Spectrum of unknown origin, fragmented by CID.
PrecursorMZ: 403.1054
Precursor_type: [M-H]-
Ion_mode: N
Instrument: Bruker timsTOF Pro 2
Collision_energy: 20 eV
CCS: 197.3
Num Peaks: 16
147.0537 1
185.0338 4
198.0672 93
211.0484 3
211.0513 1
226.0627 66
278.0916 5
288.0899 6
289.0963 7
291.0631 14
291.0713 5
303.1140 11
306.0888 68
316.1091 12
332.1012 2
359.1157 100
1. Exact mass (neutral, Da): 404.1121
2. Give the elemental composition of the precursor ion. C21H15N4O5-
3. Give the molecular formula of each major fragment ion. 359.1157 C20H15N4O3-, 316.1091 C19H14N3O2-, 306.0888 C17H12N3O3-, 278.0916 C16H12N3O2-, 226.0627 C12H8N3O2-, 185.0338 C10H5N2O2-
4. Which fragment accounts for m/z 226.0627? C12H8N3O2-
5. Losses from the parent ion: CO2 (carbon dioxide) to 359.1157
6. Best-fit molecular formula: C21H16N4O5
7. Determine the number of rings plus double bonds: 16
8. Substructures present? carboxylic acid, lactam, methoxy, benzene ring
9. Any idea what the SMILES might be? COc1ccc(-c2nn3c(nc2=O)-c2ccccc2N2C(=O)CCC23C(=O)O)cc1
